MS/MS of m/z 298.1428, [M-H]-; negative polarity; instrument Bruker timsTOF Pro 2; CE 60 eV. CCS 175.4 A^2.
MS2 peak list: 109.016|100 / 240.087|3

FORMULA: C14H17N7O
FRAGMENTS: 109.016 C3HN4O-
SMILES: Cc1nn(C)c2nc(C(C)C)cc(C(=O)Nc3nnc[nH]3)c12
